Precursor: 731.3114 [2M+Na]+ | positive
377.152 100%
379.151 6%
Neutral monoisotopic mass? 354.1613. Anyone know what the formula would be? C17H26N2O4S. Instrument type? Bruker timsTOF Pro 2. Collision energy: 20 eV. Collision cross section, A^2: 258.2.
